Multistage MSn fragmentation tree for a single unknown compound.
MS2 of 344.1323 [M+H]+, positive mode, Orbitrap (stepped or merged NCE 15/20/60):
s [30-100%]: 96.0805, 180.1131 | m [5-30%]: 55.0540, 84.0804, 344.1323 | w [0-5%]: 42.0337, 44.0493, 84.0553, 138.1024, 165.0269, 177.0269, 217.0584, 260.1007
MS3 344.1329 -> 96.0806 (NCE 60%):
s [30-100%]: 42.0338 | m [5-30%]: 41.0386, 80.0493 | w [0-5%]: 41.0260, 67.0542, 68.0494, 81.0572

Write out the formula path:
C14H17F3N5O2+ -(C8H7F3N4O2)-> C6H10N+
Formula: C14H16F3N5O2
Smiles: Cc1nc(CN2CCC(Oc3nccc(C(F)(F)F)n3)CC2)no1
